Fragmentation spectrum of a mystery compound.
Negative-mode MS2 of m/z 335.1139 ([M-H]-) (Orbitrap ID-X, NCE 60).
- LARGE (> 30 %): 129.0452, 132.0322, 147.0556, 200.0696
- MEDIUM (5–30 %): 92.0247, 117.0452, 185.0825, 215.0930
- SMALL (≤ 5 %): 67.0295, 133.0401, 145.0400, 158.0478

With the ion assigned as [M-H]-, the free molecule has mass 335.1139 + 1.0073 = 336.1212.
Mass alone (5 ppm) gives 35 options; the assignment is C18H16N4O3, error -3.2 ppm, RDBE 13.
Fragment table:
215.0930 C11H11N4O-, loss of C7H4O2
200.0696 C10H8N4O-, loss of C8H7O2
185.0825 C10H9N4-, loss of C8H6O3
92.0247 C4H2N3-, loss of C14H13NO3
Structural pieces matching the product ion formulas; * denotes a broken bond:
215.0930 *Nc1ccnc(Nc2ccc(OC)cc2)n1
200.0696 *Nc1ccnc(Nc2ccc(O*)cc2)n1
Compound: COc1ccc(Nc2nccc(Nc3cccc(C(=O)O)c3)n2)cc1; Formula: C18H16N4O3
